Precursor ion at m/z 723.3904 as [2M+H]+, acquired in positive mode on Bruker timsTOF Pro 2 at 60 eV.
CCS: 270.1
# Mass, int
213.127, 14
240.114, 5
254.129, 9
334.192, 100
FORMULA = C21H23N5O
PRECURSOR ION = C42H47N10O2+
FRAGMENTS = 334.192 C21H24N3O+, 254.129 C15H16N3O+, 240.114 C14H14N3O+
SMILES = C#CCCC1(CCC(=O)Nc2ccc(-c3ncc4n3CCCC4)cc2)N=N1
NAME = 3-[3-(but-3-yn-1-yl)-3H-diazirin-3-yl]-N-(4-{5H,6H,7H,8H-imidazo[1,5-a]pyridin-3-yl}phenyl)propanamide
